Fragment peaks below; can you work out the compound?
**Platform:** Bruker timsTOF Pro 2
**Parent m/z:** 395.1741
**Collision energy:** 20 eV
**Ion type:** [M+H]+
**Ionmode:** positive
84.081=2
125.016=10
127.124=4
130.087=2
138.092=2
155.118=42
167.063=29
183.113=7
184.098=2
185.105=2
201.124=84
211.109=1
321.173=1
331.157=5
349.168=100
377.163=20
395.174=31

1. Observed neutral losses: H2O (water) to 377.163; CH2O2 (formic acid (or H2O + CO)) to 349.168
2. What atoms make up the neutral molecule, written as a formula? C20H27ClN2O4
3. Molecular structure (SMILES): C1(NC(=O)C(c2cccc(Cl)c2)C(C)C)CCN(C(C(=O)O)C(C)C)C1=O
4. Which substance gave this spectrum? 2-{3-[2-(3-chlorophenyl)-3-methylbutanamido]-2-oxopyrrolidin-1-yl}-3-methylbutanoic acid
